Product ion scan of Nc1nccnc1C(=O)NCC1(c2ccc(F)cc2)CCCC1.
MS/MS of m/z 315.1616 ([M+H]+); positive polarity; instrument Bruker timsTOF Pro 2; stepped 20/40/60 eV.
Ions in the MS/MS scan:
strong (>30%): 109.046 [C7H6F+] 315.163 [C17H20FN4O+]
medium (5-30%): 94.041 95.048 122.036 [C5H4N3O+] 139.062 [C5H7N4O+]
weak (<5%): 83.030 135.061 [C9H8F+]
